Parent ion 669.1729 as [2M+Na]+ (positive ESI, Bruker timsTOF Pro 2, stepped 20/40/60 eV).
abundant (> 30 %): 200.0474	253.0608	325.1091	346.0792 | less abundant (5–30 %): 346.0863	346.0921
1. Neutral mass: 323.0915
2. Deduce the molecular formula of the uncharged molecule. C12H16F3N3O2S
3. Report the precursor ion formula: C24H32F6N6NaO4S2+
